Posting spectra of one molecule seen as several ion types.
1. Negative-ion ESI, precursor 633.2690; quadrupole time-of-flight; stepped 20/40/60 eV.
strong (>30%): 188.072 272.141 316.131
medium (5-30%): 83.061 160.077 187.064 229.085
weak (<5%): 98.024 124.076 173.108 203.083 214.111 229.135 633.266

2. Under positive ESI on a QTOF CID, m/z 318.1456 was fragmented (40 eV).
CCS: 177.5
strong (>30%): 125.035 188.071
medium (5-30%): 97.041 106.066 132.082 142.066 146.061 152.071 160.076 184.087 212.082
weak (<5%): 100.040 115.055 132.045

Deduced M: 317.1381 from 633.2690 as [2M-H]-, 317.1383 from 318.1456 as [M+H]+.
formula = C16H19N3O4
fragments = from the [M+H]+ precursor, 188.071 C11H10NO2+, 160.076 C10H10NO+, 152.071 C8H10NO2+, 132.082 C9H10N+, 125.035 C5H5N2O2+
smiles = n1c(C(C)C)noc1CCC(=O)Nc1cccc(CC(=O)O)c1
name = 2-(3-{3-[3-(propan-2-yl)-1,2,4-oxadiazol-5-yl]propanamido}phenyl)acetic acid
